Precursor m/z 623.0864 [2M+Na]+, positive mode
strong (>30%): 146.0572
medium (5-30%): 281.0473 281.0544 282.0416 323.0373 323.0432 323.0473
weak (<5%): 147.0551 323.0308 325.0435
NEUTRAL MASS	300.0493
FORMULA	C11H10F2N4O2S
GROUPS	sulfonamide; benzene ring; aryl fluoride
SMILES	O=S(=O)(c1cccc(F)c1F)N1CCCn2ncnc21
INSTRUMENT	Bruker timsTOF Pro 2
COLLISION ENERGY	60 eV
CCS	226.3
